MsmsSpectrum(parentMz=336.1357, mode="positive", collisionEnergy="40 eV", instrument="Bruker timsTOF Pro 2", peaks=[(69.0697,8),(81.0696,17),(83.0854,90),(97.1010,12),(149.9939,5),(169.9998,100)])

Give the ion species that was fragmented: [M+H]+. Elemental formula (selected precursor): C14H21F3N3OS+. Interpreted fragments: 169.9998 C3H3F3N3S+, 97.1010 C7H13+, 83.0854 C6H11+, 81.0696 C6H9+, 69.0697 C5H9+. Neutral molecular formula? C14H20F3N3OS. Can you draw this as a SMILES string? CC(C)(C)C1CCC(C(=O)Nc2nnc(C(F)(F)F)s2)CC1.
